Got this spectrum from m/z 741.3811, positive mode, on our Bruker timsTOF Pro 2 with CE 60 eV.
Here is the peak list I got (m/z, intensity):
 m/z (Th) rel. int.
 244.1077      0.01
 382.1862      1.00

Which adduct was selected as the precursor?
[2M+Na]+
Monoisotopic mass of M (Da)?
359.1957
Molecular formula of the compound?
C18H25N5O3
Resolved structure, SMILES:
COc1cc(C)nc(CCNC(=O)c2nn(C)c3c2CC(C)OC3C)n1
